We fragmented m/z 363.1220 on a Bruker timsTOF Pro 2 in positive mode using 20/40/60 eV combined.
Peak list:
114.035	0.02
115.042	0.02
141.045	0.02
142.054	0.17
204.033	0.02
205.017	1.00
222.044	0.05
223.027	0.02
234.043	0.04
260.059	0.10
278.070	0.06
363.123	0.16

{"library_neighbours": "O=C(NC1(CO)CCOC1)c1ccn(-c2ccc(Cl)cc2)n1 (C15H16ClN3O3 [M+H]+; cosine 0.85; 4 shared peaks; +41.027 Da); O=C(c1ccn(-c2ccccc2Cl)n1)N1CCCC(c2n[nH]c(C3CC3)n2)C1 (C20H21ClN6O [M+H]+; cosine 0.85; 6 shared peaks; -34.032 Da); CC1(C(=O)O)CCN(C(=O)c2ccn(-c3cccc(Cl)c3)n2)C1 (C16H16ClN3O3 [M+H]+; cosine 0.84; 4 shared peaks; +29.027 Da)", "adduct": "[M+H]+", "formula": "C17H19ClN4O3", "fragments": "278.070 C13H13ClN3O2+; 260.059 C13H11ClN3O+; 205.017 C10H6ClN2O+", "smiles": "CC(C)NC(=O)OC1CN(C(=O)c2ccn(-c3ccccc3Cl)n2)C1"}
